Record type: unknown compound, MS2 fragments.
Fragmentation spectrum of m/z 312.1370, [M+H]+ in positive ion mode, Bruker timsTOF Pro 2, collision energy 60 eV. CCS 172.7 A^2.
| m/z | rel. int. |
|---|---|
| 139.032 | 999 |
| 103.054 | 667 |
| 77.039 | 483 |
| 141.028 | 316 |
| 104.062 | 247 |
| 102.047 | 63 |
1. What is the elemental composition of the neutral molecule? C16H22ClNO3
2. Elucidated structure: COC(=O)C(O)C1CCN(Cc2ccc(Cl)c(C)c2)CC1
3. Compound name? methyl 2-{1-[(4-chloro-3-methylphenyl)methyl]piperidin-4-yl}-2-hydroxyacetate
